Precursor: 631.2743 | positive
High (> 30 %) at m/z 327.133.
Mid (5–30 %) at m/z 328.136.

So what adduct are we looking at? [2M+Na]+
MolecularFormula: C16H20N2O4
Which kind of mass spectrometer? Bruker timsTOF Pro 2
Collision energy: stepped 20/40/60 eV
CCS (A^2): 236.9
